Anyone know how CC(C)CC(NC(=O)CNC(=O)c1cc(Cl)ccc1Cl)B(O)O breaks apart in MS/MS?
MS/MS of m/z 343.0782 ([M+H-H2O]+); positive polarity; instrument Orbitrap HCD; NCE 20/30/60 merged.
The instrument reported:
MAJOR, over 30%: 172.9552 [C7H3Cl2O+], 71.0853 [C5H11+], 228.9928 [C9H7Cl2N2O+], 115.0923 [C5H12BO2+], 343.0782 [C14H18BCl2N2O3+]
MODERATE, 5 to 30%: 201.9820 [C8H6Cl2NO+], 43.0541 [C3H7+]
MINOR, up to 5%: 41.0384 [C3H5+], 45.0140 [BH2O2+], 273.0000 [C9H8BCl2N2O3+], 162.9704, 128.0017, 69.0696 [C5H9+]
